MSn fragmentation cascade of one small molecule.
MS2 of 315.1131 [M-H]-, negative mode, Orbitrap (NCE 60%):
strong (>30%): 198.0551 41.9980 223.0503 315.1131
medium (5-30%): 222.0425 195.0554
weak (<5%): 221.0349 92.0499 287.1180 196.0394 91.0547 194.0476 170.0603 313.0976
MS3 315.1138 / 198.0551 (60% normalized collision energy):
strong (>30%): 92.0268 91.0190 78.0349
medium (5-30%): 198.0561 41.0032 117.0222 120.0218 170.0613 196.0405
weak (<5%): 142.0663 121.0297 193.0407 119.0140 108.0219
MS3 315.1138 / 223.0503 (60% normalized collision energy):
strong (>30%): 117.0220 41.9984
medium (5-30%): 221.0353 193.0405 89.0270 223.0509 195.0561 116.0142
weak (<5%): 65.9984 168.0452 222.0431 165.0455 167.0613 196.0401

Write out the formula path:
C20H15N2O2-, minus C7H8 gives C13H7N2O2-
Elemental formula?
C20H16N2O2
What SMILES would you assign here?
Cc1cccc(C(=O)Nc2ccc(C(=O)c3ccncc3)cc2)c1
